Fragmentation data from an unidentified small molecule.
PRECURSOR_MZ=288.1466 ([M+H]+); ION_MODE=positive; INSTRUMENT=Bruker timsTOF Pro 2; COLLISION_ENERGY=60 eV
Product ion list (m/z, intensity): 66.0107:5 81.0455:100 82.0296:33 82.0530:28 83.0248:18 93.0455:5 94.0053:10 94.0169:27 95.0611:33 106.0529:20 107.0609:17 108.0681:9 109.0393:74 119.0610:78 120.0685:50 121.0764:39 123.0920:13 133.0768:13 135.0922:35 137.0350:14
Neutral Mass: 287.1382
Fragments: 121.0764 C7H9N2+; 120.0685 C7H8N2+; 119.0610 C7H7N2+; 109.0393 C5H5N2O+; 81.0455 C4H5N2+
Formula: C14H17N5O2
Smiles: COc1ccc(C(=O)N2CCCC(c3ncc[nH]3)C2)nn1
